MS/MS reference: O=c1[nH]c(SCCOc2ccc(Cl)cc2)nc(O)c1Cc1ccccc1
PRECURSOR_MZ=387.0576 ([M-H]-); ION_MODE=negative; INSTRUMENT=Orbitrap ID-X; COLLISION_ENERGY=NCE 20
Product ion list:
picco 126.9950: 265
picco 155.0608: 103
picco 201.0659: 23
picco 259.0537: 1000
